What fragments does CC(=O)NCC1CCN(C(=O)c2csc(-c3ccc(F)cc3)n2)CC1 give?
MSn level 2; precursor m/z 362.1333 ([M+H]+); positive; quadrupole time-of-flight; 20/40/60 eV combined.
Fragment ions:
98.0967 28 [C6H12N+]; 134.0406 23; 151.0019 4; 178.0127 35 [C9H5FNS+]; 206.0076 100 [C10H5FNOS+]; 303.0961 7 [C16H16FN2OS+]; 320.1225 7 [C16H19FN3OS+]; 362.1342 90 [C18H21FN3O2S+]
Ion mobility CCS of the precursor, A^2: 180.5
